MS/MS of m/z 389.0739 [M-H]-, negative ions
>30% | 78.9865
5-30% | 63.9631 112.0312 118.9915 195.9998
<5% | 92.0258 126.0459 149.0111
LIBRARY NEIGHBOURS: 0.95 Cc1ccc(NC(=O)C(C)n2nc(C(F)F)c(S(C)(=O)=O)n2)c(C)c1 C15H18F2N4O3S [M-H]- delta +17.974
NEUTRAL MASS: 390.0809
FORMULA: C14H16F2N4O5S
FRAGMENTS: 195.9998 C4H4F2N3O2S-, 112.0312 C4H3FN3-, 78.9865 CH3O2S-, 63.9631 O2S-
GROUPS: amide, sulfone, methoxy, benzene ring
SMILES: COc1ccc(NC(=O)Cn2nc(C(F)F)c(S(C)(=O)=O)n2)cc1OC
INSTRUMENT: Bruker timsTOF Pro 2
COLLISION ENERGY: 60 eV
CCS: 188.6
